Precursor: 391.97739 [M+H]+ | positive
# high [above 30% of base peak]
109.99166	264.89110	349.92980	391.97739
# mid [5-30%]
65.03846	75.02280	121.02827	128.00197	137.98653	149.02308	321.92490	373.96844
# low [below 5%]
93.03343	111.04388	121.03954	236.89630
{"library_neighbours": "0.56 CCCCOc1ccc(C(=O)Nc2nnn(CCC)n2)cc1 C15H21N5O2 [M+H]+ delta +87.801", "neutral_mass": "390.9697", "formula": "C11H11ClIN5O", "precursor_ion": "C11H12ClIN5O+", "fragments": "349.92980 C8H6ClIN5O+, 264.89110 C7H3ClIO+, 137.98653 C7H3ClO+, 109.99166 C6H3Cl+, 75.02280 C6H3+", "smiles": "CCCn1nnc(NC(=O)c2cc(I)ccc2Cl)n1", "name": "2-chloro-5-iodo-N-(2-propyl-2H-tetrazol-5-yl)benzamide", "instrument": "Orbitrap ID-X, MSn scans merged into one pseudo-MS2", "collision_energy": "NCE 20/30/40/60 merged"}
